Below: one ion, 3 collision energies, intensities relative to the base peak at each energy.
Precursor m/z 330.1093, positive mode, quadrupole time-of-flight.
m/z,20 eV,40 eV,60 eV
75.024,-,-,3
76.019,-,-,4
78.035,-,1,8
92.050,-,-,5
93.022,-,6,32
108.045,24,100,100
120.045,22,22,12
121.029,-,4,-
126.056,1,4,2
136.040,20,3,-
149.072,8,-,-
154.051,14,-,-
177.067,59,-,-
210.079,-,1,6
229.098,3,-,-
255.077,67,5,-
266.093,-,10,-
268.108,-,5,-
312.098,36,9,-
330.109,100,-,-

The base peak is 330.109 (C16H16N3O5+) when the collision energy is low and 108.045 (C6H6NO+) when it is high.
Which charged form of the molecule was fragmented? [M+H]+. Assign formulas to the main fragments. 312.098 C16H14N3O4+; 266.093 C15H12N3O2+; 255.077 C14H11N2O3+; 177.067 C9H9N2O2+; 136.040 C7H6NO2+; 120.045 C7H6NO+; 108.045 C6H6NO+; 93.022 C5H3NO+. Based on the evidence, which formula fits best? C16H15N3O5. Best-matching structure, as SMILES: COc1ccnc(C(=O)Nc2ccc(C(=O)NCC(=O)O)cc2)c1. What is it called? 2-{[4-(4-methoxypyridine-2-amido)phenyl]formamido}acetic acid.
